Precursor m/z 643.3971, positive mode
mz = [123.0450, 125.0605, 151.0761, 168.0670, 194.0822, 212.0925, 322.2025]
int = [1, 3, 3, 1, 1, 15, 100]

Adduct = [2M+H]+
Formula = C18H27NO4
Precursor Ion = C36H55N2O8+
Fragments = 322.2025 C18H28NO4+; 212.0925 C10H14NO4+; 125.0605 C7H9O2+
Smiles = COc1ccc(C(=O)NC2CCCCCCC2)cc1OCCO
Instrument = Bruker timsTOF Pro 2
Collision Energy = stepped 20/40/60 eV
Ccs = 260.5
